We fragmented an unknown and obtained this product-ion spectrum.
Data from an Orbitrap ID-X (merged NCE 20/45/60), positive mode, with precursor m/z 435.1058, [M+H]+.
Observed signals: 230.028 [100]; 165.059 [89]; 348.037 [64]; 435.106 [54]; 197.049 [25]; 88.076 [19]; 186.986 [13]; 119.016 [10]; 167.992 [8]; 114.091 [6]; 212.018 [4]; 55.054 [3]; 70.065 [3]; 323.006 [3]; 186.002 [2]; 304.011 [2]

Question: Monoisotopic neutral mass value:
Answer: 434.0982
Question: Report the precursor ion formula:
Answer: C17H24FN2O6S2+
Question: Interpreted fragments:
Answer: 348.037 C13H15FNO5S2+; 230.028 C9H9FNO3S+; 186.986 C7H4FO3S+; 119.016 C4H7O2S+; 88.076 C4H10NO+
Question: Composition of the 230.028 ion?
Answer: C9H9FNO3S+
Question: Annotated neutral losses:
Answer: C4H9NO (morpholine) to 348.037
Question: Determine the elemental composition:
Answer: C17H23FN2O6S2
Question: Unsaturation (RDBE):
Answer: 7
Question: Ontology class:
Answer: Benzene and substituted derivatives / Benzoic acids and derivatives
Question: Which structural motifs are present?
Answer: amide; tertiary amine; benzene ring; morpholine; aryl fluoride
Question: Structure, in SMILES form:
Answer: O=C(NCCN1CCOCC1)c1cc(S(=O)(=O)C2CCS(=O)(=O)C2)ccc1F
